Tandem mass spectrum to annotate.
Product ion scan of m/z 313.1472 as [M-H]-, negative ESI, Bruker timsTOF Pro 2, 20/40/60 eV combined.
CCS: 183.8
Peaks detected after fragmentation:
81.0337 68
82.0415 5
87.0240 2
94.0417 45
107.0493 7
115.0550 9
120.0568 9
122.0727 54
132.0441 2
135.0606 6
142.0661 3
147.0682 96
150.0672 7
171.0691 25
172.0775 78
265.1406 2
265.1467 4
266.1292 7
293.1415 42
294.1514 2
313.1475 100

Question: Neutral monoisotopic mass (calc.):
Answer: 314.1543
Question: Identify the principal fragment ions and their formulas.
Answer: 293.1415 C17H17N4O-, 172.0775 C11H10NO-, 147.0682 C7H7N4-, 122.0727 C6H8N3-, 81.0337 C5H5O-
Question: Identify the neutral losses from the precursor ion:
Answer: FH (hydrogen fluoride) to 293.1415
Question: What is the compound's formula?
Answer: C17H19FN4O
Question: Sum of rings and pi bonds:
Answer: 10
Question: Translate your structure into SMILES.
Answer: O=C(NCc1ccc(C2CC2)cc1F)C1CCc2nncn2C1
